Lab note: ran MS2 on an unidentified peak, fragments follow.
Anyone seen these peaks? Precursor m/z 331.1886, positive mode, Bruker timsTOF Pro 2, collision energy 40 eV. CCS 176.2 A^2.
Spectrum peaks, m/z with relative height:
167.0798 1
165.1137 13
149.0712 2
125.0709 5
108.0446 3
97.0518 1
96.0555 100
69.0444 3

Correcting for [M+H]+, the parent compound comes out at 331.1886 - 1.0073 = 330.1813 Da.
37 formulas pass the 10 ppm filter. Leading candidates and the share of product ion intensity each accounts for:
C13H23FN6O3 -0.7 ppm, 100%
C16H22N6O2 +2.7 ppm, 100%
C11H23ClN10 +5.3 ppm, 100%
C11H20F2N10 -8.2 ppm, 100%
The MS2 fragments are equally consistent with C16H22N6O2 and with C11H23ClN10; C16H22N6O2 is the formula (+2.7 ppm, RDBE 9).
My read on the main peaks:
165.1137 C8H13N4+, loss of C8H10N2O2
125.0709 C6H9N2O+, loss of C10H14N4O
96.0555 C4H6N3+, loss of C12H17N3O2
Structural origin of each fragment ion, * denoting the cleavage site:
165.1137 *C1CCN(Cc2cnn(C)n2)C1
125.0709 *NCc1cc(O*)ccn1
96.0555 *Cc1cnn(C)n1
The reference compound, CC(=O)NCc1cc(OC2CCN(Cc3cnn(C)n3)C2)ccn1, has the formula C16H22N6O2.
Stereo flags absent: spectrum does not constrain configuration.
